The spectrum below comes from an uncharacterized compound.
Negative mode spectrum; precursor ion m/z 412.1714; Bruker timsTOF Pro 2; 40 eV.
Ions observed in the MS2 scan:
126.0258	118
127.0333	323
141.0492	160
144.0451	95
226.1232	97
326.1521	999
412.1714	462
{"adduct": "[M-H]-", "formula": "C22H27N3O3S", "smiles": "COc1ccccc1C(=O)N1C(C(=O)Nc2nc(C)c(C)s2)CC2CCCCC21"}
